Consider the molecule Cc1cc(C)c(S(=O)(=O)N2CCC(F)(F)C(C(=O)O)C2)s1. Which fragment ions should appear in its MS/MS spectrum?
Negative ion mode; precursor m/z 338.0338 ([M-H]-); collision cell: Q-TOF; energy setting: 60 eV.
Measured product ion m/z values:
strong (>30%): 111.027 [C6H7S-]
medium (5-30%): 70.996 77.965 [NO2S-] 110.020 [C6H6S-]
weak (<5%): 64.971 [HO2S-] 164.018 174.988 199.985
